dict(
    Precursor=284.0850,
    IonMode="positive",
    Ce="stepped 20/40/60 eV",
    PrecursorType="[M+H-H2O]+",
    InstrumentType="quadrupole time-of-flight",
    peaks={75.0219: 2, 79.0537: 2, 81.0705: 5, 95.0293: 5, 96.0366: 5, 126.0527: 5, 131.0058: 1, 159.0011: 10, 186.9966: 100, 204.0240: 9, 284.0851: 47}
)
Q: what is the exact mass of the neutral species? 301.0881. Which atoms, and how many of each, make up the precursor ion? C14H16ClFNO2+. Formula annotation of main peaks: 186.9966 C8H5ClFO2+, 159.0011 C7H5ClFO+, 96.0366 C6H5F+, 95.0293 C6H4F+, 81.0705 C6H9+. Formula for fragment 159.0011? C7H5ClFO+. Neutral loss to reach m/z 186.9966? C6H11N. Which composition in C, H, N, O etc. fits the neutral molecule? C14H17ClFNO3. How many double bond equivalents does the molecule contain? 6. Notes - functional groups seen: amide, alcohol, methoxy, benzene ring, aryl fluoride, aryl chloride. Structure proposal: COc1cc(Cl)c(F)c(C(=O)NCC2CCCC2O)c1.
